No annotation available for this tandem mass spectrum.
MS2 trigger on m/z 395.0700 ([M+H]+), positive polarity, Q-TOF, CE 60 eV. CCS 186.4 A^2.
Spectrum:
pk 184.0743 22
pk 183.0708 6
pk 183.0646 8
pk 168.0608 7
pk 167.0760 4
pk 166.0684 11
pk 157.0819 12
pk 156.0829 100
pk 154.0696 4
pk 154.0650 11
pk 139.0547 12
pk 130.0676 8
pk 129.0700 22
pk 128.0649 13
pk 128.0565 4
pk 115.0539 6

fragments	184.0743 C12H10NO+; 154.0650 C11H8N+; 139.0547 C11H7+
formula	C20H14N2O5S
rdbe	15
smiles	O=C1NC(=O)c2cc(S(=O)(=O)Nc3cccc(Oc4ccccc4)c3)ccc21
